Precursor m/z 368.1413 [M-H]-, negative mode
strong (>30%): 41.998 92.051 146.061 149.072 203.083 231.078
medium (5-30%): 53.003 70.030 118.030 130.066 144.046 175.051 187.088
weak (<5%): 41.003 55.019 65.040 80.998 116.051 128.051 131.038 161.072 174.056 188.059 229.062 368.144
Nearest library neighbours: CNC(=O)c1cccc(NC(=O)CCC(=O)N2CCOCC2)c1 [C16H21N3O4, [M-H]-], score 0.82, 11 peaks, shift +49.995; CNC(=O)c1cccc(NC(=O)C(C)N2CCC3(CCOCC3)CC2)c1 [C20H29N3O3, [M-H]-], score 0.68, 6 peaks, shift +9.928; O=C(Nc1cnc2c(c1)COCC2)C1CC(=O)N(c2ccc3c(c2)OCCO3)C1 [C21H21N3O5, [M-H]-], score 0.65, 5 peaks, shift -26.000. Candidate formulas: C17H25Cl2N5 (-0.3 ppm), C20H20FN3O3 (-0.8 ppm), C21H24NO3P (-2.2 ppm); 39 CHNOPSFCl formulas within 5 ppm. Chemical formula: C20H20FN3O3. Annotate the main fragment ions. 231.078 C12H11N2O3-; 203.083 C11H11N2O2-; 149.072 C8H9N2O-; 146.061 C9H8NO-; 92.051 C6H6N-. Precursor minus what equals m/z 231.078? C8H8FN. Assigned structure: CNC(=O)c1cccc(NC(=O)C2CC(=O)N(c3ccc(F)c(C)c3)C2)c1. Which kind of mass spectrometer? Orbitrap ID-X, MSn scans merged into one pseudo-MS2. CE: NCE 20/30/40/60 merged.
